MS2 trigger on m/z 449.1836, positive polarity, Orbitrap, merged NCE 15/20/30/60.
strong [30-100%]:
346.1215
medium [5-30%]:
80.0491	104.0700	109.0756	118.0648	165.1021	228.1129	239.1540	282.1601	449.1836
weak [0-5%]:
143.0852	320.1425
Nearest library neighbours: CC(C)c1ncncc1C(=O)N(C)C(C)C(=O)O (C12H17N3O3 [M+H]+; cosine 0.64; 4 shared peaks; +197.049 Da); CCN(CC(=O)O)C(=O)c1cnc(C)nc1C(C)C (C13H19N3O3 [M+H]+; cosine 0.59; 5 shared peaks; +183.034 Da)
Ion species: [M+H]+
Which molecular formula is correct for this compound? C21H28N4O5S
Which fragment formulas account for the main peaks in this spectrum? 346.1215 C17H20N3O3S+; 282.1601 C17H20N3O+; 165.1021 C9H13N2O+; 104.0700 C4H10NO2+; 80.0491 C5H6N+
Rings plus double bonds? 10
Contained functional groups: ester, sulfonamide, urea, benzene ring, piperidine
Substance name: ETHYL N-({1-[4-METHYL-5-(4-METHYLPHENYL)-1,1-DIOXIDO-3-ISOTHIAZOLYL]-4-PIPERIDINYL}CARBAMOYL)GLYCINATE
Elucidated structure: CCOC(=O)CNC(=O)NC1CCN(C2=NS(=O)(=O)C(c3ccc(C)cc3)=C2C)CC1
